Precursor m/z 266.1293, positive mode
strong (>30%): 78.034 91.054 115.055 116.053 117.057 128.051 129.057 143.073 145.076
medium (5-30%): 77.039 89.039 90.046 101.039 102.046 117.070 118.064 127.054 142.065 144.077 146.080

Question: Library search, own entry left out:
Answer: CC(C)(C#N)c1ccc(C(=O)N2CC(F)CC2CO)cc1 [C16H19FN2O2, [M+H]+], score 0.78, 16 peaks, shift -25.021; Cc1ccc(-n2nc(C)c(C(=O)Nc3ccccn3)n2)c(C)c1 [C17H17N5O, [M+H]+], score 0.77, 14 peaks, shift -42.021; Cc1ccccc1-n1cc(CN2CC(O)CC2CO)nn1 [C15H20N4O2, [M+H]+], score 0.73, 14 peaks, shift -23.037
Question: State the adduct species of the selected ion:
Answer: [M+H]+
Question: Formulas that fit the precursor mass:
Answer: C16H15N3O (+1.9 ppm), C15H20ClNO (-5.0 ppm), C12H21ClFNO2 (-9.3 ppm); 12 CHNOPSFCl formulas within 10 ppm
Question: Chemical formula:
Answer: C16H15N3O
Question: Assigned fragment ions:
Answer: 145.076 C9H9N2+; 129.057 C9H7N+; 117.057 C8H7N+; 115.055 C9H7+; 78.034 C5H4N+
Question: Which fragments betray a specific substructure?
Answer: 77.039 = phenyl
Question: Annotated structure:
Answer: c1c(NC(=O)c2ccccn2)ccc2c1ccn2CC
Question: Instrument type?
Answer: Bruker timsTOF Pro 2
Question: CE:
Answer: 60 eV
Question: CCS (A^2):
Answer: 163.7
